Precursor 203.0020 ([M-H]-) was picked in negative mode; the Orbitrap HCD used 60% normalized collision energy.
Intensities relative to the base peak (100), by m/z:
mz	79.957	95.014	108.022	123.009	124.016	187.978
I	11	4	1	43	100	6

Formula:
C7H8O5S
For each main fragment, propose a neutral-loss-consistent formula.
187.978 C6H4O5S-, 79.957 O3S-
Anything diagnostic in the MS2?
79.957 = SO3 radical anion
State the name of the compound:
4-hydroxy-3-methoxybenzenesulfonic acid
Structure, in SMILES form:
COc1cc(S(=O)(=O)O)ccc1O
